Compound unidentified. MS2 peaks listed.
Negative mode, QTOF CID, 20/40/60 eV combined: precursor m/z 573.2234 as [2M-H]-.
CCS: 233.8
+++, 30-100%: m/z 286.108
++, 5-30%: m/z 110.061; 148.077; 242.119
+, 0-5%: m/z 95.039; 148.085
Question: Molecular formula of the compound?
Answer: C16H17NO4
Question: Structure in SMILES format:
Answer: CC(NC(=O)CCc1ccc(C(=O)O)cc1)c1ccco1
